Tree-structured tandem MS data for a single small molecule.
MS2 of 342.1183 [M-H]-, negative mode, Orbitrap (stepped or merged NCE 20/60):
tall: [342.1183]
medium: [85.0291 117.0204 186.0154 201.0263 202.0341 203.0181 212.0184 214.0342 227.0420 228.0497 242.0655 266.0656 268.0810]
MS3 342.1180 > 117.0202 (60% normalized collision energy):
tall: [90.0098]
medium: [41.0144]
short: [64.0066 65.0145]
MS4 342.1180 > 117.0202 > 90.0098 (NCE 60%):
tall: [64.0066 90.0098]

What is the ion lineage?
C14H15F3N5O2- -(C9H14F3NO2)-> C5HN4- -(CHN)-> C4N3-
1. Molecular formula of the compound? C14H16F3N5O2
2. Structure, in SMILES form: FC(F)(F)c1nc(N2CCOC3(CCCOC3)C2)c2[nH]cnc2n1
